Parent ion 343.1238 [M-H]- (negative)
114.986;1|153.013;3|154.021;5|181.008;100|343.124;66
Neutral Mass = 344.1307
Candidate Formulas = C9H22ClFN8OS (+0.3 ppm), C17H17F5N2 (-0.3 ppm), C10H20N10S2 (-0.9 ppm), C17H20N4O2S (+1.1 ppm), C13H28O6S2 (-4.8 ppm); 34 CHNOPSFCl formulas within 5 ppm
Formula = C17H20N4O2S
Smiles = Cc1cc(=O)nc(SCC(=O)N2CCN(c3ccccc3)CC2)[nH]1
Instrument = Orbitrap ID-X
Collision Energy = 20% (normalized)
